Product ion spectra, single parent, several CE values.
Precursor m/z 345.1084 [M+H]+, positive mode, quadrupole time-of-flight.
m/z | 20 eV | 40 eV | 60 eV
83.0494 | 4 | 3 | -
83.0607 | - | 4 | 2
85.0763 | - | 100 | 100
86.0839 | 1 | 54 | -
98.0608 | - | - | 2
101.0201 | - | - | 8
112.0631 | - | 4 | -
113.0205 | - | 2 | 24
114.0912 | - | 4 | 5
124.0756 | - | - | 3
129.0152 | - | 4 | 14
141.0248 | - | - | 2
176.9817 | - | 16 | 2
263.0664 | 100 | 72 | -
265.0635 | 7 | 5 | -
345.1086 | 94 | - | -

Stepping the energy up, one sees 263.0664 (C10H13F2N2O2S+) lose its lead to 85.0763 (C4H9N2+).
FORMULA: C15H18F2N2O3S
SMILES: C=CCCC(=O)N1CCN(S(=O)(=O)c2ccc(F)cc2F)CC1
